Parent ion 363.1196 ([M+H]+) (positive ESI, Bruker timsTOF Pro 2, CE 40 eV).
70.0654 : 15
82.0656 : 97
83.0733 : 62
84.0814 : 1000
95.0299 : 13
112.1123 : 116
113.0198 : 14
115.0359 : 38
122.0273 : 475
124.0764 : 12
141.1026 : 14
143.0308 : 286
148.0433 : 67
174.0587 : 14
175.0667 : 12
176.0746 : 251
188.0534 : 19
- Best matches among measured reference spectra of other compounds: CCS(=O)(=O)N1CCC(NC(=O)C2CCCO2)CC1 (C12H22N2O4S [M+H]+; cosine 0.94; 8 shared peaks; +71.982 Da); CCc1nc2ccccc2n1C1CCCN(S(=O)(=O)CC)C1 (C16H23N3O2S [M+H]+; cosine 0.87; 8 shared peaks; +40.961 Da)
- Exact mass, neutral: 362.1112
- Empirical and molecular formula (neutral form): C15H20F2N2O4S
- Major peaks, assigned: 143.0308 C7H5F2O+, 122.0273 C3H8NO2S+, 84.0814 C5H10N+
- Present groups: amide; sulfonamide; benzene ring; piperidine; aryl fluoride
- Canonical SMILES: c1(OCC(=O)NC2CCN(S(=O)(=O)CC)CC2)ccc(F)cc1F
